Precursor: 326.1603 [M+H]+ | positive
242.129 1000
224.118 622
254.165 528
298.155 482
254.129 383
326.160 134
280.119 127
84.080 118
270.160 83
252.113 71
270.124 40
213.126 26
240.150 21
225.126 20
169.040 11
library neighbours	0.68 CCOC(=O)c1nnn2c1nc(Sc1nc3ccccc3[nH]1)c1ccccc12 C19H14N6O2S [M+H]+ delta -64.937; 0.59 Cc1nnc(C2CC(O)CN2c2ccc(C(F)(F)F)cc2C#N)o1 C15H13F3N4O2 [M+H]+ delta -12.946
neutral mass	325.1539
candidate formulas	C12H19F4N5O (+1.4 ppm), C13H24FNO7 (-2.0 ppm), C17H19N5O2 (-2.6 ppm), C14H28FNO2S2 (-4.7 ppm); 16 CHNOPSFCl formulas within 5 ppm
formula	C17H19N5O2
precursor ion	C17H20N5O2+
fragments	280.119 C15H14N5O+; 84.080 C5H10N+
diagnostic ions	84.080 = tetrahydropyridinium (piperidine type)
smiles	c1(N2CCCCC2)nc2c(C(=O)OCC)nnn2c2ccccc12
instrument	Orbitrap ID-X
collision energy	NCE 20
